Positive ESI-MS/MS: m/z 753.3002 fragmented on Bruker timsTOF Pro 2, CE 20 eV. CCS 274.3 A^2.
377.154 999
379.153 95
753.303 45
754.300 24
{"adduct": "[2M+H]+", "formula": "C19H24N2O4S"}
